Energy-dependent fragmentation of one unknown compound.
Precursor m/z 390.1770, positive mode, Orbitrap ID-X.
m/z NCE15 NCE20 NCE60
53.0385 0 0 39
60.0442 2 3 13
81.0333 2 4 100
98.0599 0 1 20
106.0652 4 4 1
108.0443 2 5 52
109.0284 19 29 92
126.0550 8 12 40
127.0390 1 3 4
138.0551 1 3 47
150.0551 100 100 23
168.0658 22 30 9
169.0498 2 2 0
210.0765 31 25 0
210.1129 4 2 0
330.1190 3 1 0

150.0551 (C8H8NO2+) is most intense at low collision energy but is overtaken by 81.0333 (C5H5O+) at high collision energy.
Adduct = [M+H]+
Fragments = 210.0765 C10H12NO4+; 168.0658 C8H10NO3+; 150.0551 C8H8NO2+; 138.0551 C7H8NO2+; 126.0550 C6H8NO2+; 109.0284 C6H5O2+; 108.0443 C6H6NO+; 98.0599 C5H8NO+
Formula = C17H27NO9
Class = Organooxygen compounds / Carbohydrates and carbohydrate conjugates
Smiles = CC(=O)NC1C(OC(C)C)OC(COC(C)=O)C(OC(C)=O)C1OC(C)=O
